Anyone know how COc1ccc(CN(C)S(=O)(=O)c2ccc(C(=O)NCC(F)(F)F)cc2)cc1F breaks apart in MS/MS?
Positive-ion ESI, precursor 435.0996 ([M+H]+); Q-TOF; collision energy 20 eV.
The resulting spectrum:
139.0555 (58), 202.0483 (25), 266.0099 (107), 309.0519 (813), 311.0488 (67), 336.0708 (999), 338.0711 (103), 435.1013 (367)
CCS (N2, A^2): 185.1
